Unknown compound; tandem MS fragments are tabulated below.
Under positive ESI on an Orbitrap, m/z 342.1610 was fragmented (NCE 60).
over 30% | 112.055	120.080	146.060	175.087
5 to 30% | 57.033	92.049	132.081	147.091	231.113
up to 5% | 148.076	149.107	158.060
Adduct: [M+H]+
Neutral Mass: 341.1540
Precursor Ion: C19H21FN3O2+
Formula: C19H20FN3O2
Smiles: CCC(=O)N1CCc2ccc(NC(=O)Nc3ccccc3F)cc2C1
